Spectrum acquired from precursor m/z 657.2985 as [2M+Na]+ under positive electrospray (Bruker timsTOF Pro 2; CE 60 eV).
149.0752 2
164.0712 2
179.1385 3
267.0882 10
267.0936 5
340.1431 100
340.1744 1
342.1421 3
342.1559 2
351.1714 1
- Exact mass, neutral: 317.1540
- Proposed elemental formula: C17H20FN3O2
- Which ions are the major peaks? 340.1431 C17H20FN3NaO2+
- Identify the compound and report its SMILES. C1CCN(c2nccc3ccc(F)cc23)CC1(O)CC(=O)NC
- What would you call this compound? 2-[1-(7-fluoroisoquinolin-1-yl)-3-hydroxypiperidin-3-yl]-N-methylacetamide
